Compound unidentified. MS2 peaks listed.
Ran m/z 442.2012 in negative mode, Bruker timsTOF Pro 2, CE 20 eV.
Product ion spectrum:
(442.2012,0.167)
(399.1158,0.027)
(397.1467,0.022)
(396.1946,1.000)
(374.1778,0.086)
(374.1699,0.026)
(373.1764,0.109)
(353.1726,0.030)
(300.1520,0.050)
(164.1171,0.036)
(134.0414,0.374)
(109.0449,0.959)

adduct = [M+HCOO]-
formula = C20H24FN7O
smiles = n1(C(Cc2ccc(F)cc2)C(=O)N2CCC(Cc3cnn(C)c3)C2)nnnc1C
